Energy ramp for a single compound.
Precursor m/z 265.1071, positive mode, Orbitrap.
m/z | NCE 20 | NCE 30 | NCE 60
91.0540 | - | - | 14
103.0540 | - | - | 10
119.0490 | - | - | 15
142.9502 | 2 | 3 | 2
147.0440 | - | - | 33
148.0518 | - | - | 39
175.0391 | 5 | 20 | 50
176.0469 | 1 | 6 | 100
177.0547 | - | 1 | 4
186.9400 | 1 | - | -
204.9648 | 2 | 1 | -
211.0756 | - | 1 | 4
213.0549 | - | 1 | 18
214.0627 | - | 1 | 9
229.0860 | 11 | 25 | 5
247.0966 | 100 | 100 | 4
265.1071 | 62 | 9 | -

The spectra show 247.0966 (C14H15O4+) as the strongest signal at low energy, with 176.0469 (C10H8O3+) taking its place at high energy.
Adduct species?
[M+H]+
Label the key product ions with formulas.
247.0966 C14H15O4+; 229.0860 C14H13O3+; 213.0549 C13H9O3+; 176.0469 C10H8O3+; 175.0391 C10H7O3+; 148.0518 C9H8O2+; 147.0440 C9H7O2+; 119.0490 C8H7O+
Predicted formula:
C14H16O5
Molecular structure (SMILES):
CC(C)(O)C(O)Cc1cc2ccc(=O)oc2cc1O
What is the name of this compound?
(+)-Peusedanol
